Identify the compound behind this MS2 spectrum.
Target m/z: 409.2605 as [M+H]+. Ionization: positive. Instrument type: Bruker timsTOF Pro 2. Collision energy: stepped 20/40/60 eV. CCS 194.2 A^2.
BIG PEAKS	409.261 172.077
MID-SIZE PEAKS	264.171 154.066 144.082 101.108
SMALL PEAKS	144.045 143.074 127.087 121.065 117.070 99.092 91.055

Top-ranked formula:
C24H32N4O2
Top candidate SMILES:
c1ccc2c(c1)cc(C(=O)N1CCC3(CC1)CC3C(=O)N1CCN(C)CC1)n2CC
